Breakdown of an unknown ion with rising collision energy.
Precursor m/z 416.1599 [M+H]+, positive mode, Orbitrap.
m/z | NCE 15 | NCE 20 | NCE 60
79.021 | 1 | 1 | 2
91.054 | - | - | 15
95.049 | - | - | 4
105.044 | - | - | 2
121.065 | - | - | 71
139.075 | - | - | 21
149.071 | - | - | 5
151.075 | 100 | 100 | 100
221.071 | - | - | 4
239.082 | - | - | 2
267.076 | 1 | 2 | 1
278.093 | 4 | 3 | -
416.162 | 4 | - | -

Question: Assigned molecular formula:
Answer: C24H21N3O4
Question: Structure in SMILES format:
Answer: COc1ccc(CNC(=O)c2nn(-c3ccccc3)c3ccccc3c2=O)c(OC)c1
